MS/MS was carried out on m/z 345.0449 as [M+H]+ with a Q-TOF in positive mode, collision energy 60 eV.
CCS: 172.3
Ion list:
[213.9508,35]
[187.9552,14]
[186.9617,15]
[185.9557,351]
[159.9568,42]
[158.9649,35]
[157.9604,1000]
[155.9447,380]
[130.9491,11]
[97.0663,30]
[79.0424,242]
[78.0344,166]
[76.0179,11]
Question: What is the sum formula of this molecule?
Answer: C13H17BrN2O4
Question: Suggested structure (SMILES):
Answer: CC1OCCC1(O)CNC(=O)Cn1cc(Br)ccc1=O
Question: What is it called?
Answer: 2-(5-bromo-2-oxo-1,2-dihydropyridin-1-yl)-N-[(3-hydroxy-2-methyloxolan-3-yl)methyl]acetamide
